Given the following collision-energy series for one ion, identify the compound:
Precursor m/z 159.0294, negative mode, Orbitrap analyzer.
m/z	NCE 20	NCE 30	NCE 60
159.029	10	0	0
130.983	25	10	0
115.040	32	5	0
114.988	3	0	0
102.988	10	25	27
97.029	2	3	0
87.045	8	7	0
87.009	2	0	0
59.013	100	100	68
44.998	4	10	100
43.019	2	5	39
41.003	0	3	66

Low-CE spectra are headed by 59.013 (C2H3O2-); high-CE spectra are headed by 44.998 (CHO2-).
- Ion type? [M-H]-
- Fragmentation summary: 115.040 C5H7O3-; 59.013 C2H3O2-; 44.998 CHO2-; 43.019 C2H3O-; 41.003 C2HO-
- Predicted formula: C6H8O5
- Which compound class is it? Medium-chain keto acids and derivatives
- NP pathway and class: Fatty acids > Fatty Acids and Conjugates > Dicarboxylic acids
- Which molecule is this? 2-Oxoadipic acid
- Predicted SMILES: O=C(O)CCCC(=O)C(=O)O
